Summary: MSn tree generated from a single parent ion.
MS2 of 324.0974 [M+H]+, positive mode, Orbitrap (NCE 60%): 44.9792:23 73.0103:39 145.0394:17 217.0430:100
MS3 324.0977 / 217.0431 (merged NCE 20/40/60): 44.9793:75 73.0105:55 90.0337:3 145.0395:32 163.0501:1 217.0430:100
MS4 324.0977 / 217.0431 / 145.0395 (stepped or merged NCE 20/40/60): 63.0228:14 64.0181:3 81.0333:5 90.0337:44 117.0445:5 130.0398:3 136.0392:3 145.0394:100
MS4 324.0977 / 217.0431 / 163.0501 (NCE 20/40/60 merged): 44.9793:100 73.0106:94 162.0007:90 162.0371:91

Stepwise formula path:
C15H16F2N3OS+, minus C4H7F2N gives C11H9N2OS+, minus C3H4S gives C8H5N2O+
1. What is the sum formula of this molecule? C15H15F2N3OS
2. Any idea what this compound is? 3,3-difluoro-N-[4-(4-methyl-1,3-thiazol-2-yl)phenyl]pyrrolidine-1-carboxamide
3. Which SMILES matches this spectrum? Cc1csc(-c2ccc(NC(=O)N3CCC(F)(F)C3)cc2)n1
